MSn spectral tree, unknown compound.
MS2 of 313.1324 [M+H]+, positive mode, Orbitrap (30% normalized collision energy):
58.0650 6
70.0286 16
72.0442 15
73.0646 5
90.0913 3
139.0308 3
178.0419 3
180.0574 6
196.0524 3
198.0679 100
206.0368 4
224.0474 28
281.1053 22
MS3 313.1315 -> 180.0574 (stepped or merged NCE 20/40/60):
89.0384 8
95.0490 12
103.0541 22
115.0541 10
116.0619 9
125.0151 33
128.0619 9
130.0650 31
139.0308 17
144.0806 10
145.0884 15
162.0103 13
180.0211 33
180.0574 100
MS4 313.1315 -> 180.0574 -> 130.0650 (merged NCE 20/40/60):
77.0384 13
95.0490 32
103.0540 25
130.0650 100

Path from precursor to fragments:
C15H22ClN2O3+ -(C5H11NO3)-> C10H11ClN+ -(CH3Cl)-> C9H8N+
Formula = C15H21ClN2O3
Smiles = COCC(C)NC(=O)N1CCOC(c2ccc(Cl)cc2)C1
